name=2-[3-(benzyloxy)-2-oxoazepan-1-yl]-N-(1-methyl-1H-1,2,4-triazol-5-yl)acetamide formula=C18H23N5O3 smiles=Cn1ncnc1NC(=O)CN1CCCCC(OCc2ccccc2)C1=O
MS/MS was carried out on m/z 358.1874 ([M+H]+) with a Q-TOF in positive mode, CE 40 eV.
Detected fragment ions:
91.055 100 C7H7+
98.097 26 C6H12N+
114.092 11 C6H12NO+
142.087 5 C7H12NO2+
189.114 6
204.139 7 C13H18NO+
260.129 27 C15H18NO3+
